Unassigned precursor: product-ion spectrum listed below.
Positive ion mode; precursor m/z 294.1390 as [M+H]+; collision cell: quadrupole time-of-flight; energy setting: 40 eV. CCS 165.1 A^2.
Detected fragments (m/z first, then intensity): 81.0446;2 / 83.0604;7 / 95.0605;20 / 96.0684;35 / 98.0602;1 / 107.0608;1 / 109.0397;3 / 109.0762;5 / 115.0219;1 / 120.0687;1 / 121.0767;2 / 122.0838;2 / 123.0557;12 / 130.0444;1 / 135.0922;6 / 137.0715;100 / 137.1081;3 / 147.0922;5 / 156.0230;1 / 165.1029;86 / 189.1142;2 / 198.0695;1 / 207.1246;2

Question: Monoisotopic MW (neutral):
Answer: 293.1310
Question: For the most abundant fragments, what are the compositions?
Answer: 165.1029 C9H13N2O+; 137.0715 C7H9N2O+; 96.0684 C5H8N2+
Question: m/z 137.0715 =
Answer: C7H9N2O+
Question: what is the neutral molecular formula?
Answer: C13H19N5OS
Question: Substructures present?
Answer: aniline nitrogen; imidazole
Question: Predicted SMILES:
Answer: C1(Nc2nc(CC)ns2)CCCOC1c1nccn1C
